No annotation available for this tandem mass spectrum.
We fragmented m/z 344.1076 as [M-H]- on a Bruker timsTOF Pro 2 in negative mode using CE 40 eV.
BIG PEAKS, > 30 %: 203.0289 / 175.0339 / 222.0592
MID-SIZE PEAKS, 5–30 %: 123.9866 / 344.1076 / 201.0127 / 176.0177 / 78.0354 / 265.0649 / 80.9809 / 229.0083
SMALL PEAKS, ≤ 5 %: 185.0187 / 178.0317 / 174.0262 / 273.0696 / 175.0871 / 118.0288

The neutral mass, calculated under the [M-H]- assumption, is 344.1076 + 1.0073 = 345.1149 Da.
70 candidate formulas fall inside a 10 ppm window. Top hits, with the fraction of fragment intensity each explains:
C17H19N3O3S +0.5 ppm, 100%
C11H20N7O2PS +3.5 ppm, 97%
C10H16FN9O2S +4.9 ppm, 100%
Result: C17H19N3O3S (+0.5 ppm, RDBE 10). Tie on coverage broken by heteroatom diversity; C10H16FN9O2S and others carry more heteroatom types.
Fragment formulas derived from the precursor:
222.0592 C11H12NO2S-, loss of C6H6N2O
203.0289 C10H7N2OS-, loss of C7H11NO2
201.0127 C10H5N2OS-, loss of C7H13NO2
175.0339 C9H7N2S-, loss of C8H11NO3
123.9866 C5H2NOS-, loss of C12H16N2O2
Here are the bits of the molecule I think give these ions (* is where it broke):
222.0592 *c1ccsc1C(=O)N1CC(C)OC(C)C1
203.0289 *c1sccc1NC(=O)c1ccncc1
201.0127 *c1sccc1NC(=O)c1ccncc1
Final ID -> CC1CN(C(=O)c2sccc2NC(=O)c2ccncc2)CC(C)O1 | C17H19N3O3S
